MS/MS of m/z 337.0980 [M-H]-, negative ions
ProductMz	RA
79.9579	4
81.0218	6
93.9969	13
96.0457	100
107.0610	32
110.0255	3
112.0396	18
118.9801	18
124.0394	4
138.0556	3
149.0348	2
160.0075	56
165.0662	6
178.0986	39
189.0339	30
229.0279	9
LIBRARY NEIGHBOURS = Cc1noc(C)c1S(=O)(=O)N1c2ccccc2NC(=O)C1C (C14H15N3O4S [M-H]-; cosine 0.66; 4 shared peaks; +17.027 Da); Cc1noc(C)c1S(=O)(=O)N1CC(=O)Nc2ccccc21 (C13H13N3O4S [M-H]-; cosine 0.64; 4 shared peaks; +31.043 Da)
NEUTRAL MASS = 338.1049
CANDIDATE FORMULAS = C14H24ClFN2S2 (-0.2 ppm), C14H18N4O4S (+1.2 ppm), C9H16ClF5N6 (+2.3 ppm), C10H17F2N6O3P (-4.5 ppm); 81 CHNOPSFCl formulas within 10 ppm
FORMULA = C14H18N4O4S
FRAGMENTS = 189.0339 C6H9N2O3S-; 178.0986 C9H12N3O-; 160.0075 C5H6NO3S-; 107.0610 C6H7N2-; 96.0457 C5H6NO-
GROUPS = amide; sulfonamide; pyridine
SMILES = Cc1ccc(NC(=O)CN(C)S(=O)(=O)c2c(C)noc2C)nc1
NAME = 2-(N-methyl-3,5-dimethyl-1,2-oxazole-4-sulfonamido)-N-(5-methylpyridin-2-yl)acetamide
INSTRUMENT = Bruker timsTOF Pro 2
COLLISION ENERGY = 40 eV
CCS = 173.8
